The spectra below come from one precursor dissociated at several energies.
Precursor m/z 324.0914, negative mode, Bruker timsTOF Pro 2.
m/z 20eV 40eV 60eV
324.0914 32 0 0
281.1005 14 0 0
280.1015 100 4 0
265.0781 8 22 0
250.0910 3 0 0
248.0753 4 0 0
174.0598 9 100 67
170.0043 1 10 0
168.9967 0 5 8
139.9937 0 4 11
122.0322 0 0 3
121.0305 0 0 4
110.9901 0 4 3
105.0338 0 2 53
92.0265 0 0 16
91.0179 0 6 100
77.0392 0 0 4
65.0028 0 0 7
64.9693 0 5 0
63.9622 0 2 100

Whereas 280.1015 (C14H18NO3S-) is the most intense fragment under gentle conditions, 91.0179 (C6H3O-) prevails under harsh ones.
ADDUCT	[M-H]-
FORMULA	C15H19NO5S
SMILES	C=CC1CCN(S(=O)(=O)c2ccc(C(=O)O)cc2OC)CC1
